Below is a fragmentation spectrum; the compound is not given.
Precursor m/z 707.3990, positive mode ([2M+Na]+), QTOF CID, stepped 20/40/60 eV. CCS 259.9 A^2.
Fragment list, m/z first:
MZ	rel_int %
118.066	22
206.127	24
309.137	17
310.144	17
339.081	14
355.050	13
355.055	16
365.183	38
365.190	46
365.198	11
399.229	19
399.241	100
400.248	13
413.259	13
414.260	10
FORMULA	C19H26N4O2
SMILES	Cc1cc(NC(=O)N(Cc2cccc(O)c2)C2CC2)n(C(C)(C)C)n1
